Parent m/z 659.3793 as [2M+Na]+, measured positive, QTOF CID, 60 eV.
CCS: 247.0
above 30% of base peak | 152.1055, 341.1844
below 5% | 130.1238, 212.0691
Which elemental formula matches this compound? C18H26N2O3
Deduced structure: O=C(NCc1cccc2c1CCOC2)N1CCCCC1CCO
